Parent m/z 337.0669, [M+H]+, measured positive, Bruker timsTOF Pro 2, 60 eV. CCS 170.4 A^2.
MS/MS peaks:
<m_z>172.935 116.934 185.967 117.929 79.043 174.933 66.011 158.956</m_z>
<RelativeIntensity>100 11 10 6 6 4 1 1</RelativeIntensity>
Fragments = 185.967 C5H5BrN3+, 172.935 C4H2BrN2O+, 79.043 C5H5N+
Formula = C14H17BrN4O
Groups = amide; pyridine; pyrazole; aryl bromide
Smiles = c1cnc(N(C)C(=O)c2nn(C(C)C)cc2Br)c(C)c1
Name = 4-bromo-N-methyl-N-(3-methylpyridin-2-yl)-1-(propan-2-yl)-1H-pyrazole-3-carboxamide
